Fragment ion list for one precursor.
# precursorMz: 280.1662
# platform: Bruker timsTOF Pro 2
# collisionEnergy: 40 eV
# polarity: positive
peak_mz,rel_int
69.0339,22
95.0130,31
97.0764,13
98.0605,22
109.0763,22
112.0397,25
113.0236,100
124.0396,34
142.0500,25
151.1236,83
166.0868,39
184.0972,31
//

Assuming [M+H]+, what neutral mass results? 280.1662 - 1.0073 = 279.1589 Da.
Even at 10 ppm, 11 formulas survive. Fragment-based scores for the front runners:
C14H21N3O3 +2.3 ppm, 100%
C12H23F2N3S +3.0 ppm, 61%
C8H22N7O2P +6.0 ppm, 51%
C12H18FN7 -6.6 ppm, 26%
C14H21N3O3 accounts for m/z 166.0868 as C9H12NO2+, something the runner-up C12H23F2N3S cannot do.
Highest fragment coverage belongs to C14H21N3O3, which deviates by +2.3 ppm and has RDBE 6.
Main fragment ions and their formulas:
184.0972 C9H14NO3+, loss of C5H8N2
166.0868 C9H12NO2+, loss of C5H10N2O
151.1236 C9H15N2+, loss of C5H7NO3
142.0500 C6H8NO3+, loss of C8H14N2
124.0396 C6H6NO2+, loss of C8H16N2O
113.0236 C5H5O3+, loss of C9H17N3
112.0397 C5H6NO2+, loss of C9H16N2O
109.0763 C6H9N2+, loss of C8H13NO3
95.0130 C5H3O2+, loss of C9H19N3O
Cleavage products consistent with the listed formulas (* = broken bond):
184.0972 *CC(C)CNC(=O)C1(C(=O)O)CC1
166.0868 *CC(C)CNC(=O)C1(C(*)=O)CC1
151.1236 *CC(C)Cn1nc(C)cc1C
142.0500 *CNC(=O)C1(C(=O)O)CC1
Record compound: 1-{[3-(3,5-dimethyl-1H-pyrazol-1-yl)-2-methylpropyl]carbamoyl}cyclopropane-1-carboxylic acid [C14H21N3O3] O=C(NCC(C)Cn1nc(C)cc1C)C1(C(=O)O)CC1
